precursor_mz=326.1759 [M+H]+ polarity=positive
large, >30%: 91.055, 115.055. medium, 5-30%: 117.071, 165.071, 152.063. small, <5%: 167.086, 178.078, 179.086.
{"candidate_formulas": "C20H23NO3 (+2.6 ppm), C10H21F6N5 (-4.6 ppm), C15H29F2NS2 (-7.1 ppm), C13H20FN7O2 (+7.3 ppm); 29 CHNOPSFCl formulas within 10 ppm", "formula": "C20H23NO3", "precursor_ion": "C20H24NO3+", "fragments": "167.086 C13H11+; 165.071 C13H9+; 117.071 C9H9+; 115.055 C9H7+; 91.055 C7H7+", "diagnostic_ions": "91.055 = benzyl/tropylium", "rdbe": "10", "groups": "amide; benzene ring", "name": "N-(1,1-diphenylpropan-2-yl)-1,4-dioxane-2-carboxamide", "smiles": "CC(NC(=O)C1COCCO1)C(c1ccccc1)c1ccccc1", "instrument": "Bruker timsTOF Pro 2", "collision_energy": "60 eV", "ccs": "178.2"}
